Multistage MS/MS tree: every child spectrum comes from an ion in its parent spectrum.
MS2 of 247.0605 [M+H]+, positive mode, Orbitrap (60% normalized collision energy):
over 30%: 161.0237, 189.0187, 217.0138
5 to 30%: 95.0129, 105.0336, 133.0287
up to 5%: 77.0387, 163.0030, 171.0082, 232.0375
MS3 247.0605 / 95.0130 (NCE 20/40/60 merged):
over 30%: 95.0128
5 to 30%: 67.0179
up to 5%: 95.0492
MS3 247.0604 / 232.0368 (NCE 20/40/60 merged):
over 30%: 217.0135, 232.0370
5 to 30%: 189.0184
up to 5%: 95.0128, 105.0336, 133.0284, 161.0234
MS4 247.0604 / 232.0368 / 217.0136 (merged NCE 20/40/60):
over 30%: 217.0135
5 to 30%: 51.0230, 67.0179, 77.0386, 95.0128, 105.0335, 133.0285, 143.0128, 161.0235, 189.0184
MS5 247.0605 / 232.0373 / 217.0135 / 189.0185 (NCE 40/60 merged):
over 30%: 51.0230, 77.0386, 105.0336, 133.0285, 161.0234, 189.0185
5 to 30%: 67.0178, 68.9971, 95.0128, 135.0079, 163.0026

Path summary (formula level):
C13H11O5+, minus CH3 gives C12H8O5+, minus CH3 gives C11H5O5+, minus CO gives C10H5O4+
Question: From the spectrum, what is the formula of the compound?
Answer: C13H10O5
Question: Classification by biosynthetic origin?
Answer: Shikimates and Phenylpropanoids; Coumarins
Question: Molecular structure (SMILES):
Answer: COc1c2ccoc2c(OC)c2oc(=O)ccc12
Question: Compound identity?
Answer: Isopimpinellin
Question: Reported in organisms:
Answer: Apium graveolens, Toddalia asiatica, Ruta graveolens, among others
